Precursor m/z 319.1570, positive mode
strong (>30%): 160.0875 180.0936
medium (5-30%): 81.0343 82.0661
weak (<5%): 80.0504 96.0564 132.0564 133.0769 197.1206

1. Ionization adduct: [M+H]+
2. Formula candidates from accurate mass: C15H26O5S (-1.2 ppm), C16H19FN4O2 (+1.6 ppm), C10H21F3N4O4 (-5.6 ppm), C19H26S2 (+6.7 ppm), C13H23FN4O2S (-9.0 ppm); 37 CHNOPSFCl formulas within 10 ppm
3. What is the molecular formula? C16H19FN4O2
4. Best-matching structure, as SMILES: O=C(CCc1ccco1)NCC1CC(F)CN1c1cccnn1
5. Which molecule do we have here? N-{[(2S,4S)-4-fluoro-1-(pyridazin-3-yl)pyrrolidin-2-yl]methyl}-3-(furan-2-yl)propanamide
6. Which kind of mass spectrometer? Bruker timsTOF Pro 2
7. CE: 40 eV
8. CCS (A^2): 169.9
